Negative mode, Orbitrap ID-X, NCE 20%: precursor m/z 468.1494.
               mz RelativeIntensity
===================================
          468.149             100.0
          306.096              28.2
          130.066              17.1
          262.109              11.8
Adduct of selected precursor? [M-H]-
Predicted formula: C21H27NO11
Give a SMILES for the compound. O=C(O)Cc1cn(C2OCC(O)C(O)C2OC2OC(CO)C(O)C(O)C2O)c2ccccc12
